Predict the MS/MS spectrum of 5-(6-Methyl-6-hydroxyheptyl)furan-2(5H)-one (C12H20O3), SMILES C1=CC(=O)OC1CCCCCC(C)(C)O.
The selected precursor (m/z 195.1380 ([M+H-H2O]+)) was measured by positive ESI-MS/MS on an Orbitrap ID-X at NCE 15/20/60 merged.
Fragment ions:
41.0386 25 "C3H5+" | 55.0541 57 "C4H7+" | 67.0540 34 "C5H7+" | 69.0697 40 "C5H9+" | 79.0540 44 "C6H7+" | 81.0697 19 "C6H9+" | 91.0541 41 "C7H7+" | 93.0697 50 "C7H9+" | 95.0490 28 "C6H7O+" | 95.0854 22 "C7H11+" | 107.0854 32 "C8H11+" | 109.1011 61 "C8H13+" | 121.0647 15 "C8H9O+" | 121.1012 17 "C9H13+" | 135.1169 44 "C10H15+" | 149.1326 77 "C11H17+" | 159.1170 30 "C12H15+" | 177.1278 100 "C12H17O+" | 195.1385 40 "C12H19O2+"
